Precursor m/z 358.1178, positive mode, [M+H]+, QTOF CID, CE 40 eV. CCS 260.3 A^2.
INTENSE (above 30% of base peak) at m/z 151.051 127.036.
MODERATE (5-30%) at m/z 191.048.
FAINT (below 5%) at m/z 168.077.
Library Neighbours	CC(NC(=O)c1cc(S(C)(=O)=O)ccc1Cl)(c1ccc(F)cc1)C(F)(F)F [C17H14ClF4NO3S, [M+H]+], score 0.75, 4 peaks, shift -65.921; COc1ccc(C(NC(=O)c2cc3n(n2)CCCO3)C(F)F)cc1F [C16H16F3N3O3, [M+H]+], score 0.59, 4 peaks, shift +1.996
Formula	C16H15F4N3O2
Precursor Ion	C16H16F4N3O2+
Fragments	191.048 C9H7F4+, 151.051 C7H7N2O2+
Smiles	O=C(NC(CC(F)(F)F)c1ccc(F)cc1)c1cc2n(n1)CCCO2
Name	N-[3,3,3-trifluoro-1-(4-fluorophenyl)propyl]-5H,6H,7H-pyrazolo[3,2-b][1,3]oxazine-2-carboxamide
